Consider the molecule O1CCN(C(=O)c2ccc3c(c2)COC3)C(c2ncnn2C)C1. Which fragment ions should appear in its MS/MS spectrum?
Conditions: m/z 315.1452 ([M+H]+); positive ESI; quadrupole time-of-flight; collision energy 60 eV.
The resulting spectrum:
mass  intensity  ion
90.0469  32  C7H6+
91.0548  999  C7H7+
119.0498  320  C8H7O+
147.0448  112  C9H7O2+
